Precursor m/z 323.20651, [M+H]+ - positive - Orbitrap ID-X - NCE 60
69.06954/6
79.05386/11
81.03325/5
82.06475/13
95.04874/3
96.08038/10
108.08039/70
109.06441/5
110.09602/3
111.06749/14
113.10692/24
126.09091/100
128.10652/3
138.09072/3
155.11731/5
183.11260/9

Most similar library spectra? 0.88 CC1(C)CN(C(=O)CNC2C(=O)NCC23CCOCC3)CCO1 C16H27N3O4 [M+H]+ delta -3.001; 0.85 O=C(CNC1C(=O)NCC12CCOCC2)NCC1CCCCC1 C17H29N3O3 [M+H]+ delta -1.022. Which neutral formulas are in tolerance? C15H30O7 (+0.2 ppm), C10H27N8O2P (-0.7 ppm), C16H34O2S2 (-2.4 ppm), C16H26N4O3 (-3.9 ppm); 11 CHNOPSFCl formulas within 5 ppm. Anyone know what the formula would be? C16H26N4O3. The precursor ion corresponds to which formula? C16H27N4O3+. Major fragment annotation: 126.09091 C7H12NO+; 113.10692 C6H13N2+; 108.08039 C7H10N+. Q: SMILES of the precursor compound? CC(C)CCc1noc(CNC2C(=O)NCC23CCOCC3)n1.
